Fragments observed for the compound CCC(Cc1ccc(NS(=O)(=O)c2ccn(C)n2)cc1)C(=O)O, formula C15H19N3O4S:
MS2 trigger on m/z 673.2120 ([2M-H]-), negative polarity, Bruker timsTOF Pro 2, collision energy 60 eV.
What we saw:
81.046 12 C4H5N2-
145.008 21 C4H5N2O2S-
146.098 15 C10H12N-
148.114 4 C10H14N-
336.103 100 C15H18N3O4S-
Ion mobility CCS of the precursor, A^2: 240.9
